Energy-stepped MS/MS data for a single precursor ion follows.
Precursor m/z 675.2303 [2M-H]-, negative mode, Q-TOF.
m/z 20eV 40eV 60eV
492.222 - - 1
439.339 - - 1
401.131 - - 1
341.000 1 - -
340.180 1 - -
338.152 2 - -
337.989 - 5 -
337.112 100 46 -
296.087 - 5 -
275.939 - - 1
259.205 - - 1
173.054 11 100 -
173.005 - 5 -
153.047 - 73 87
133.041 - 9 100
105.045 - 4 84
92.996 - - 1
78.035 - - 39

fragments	337.112 C15H15F2N4O3-; 173.054 C7H7F2N2O-; 153.047 C7H6FN2O-; 105.045 C6H5N2-; 78.035 C5H4N-
formula	C15H16F2N4O3
smiles	Cc1noc(C2CC2)c1NC(=O)Nc1cccnc1OCC(F)F
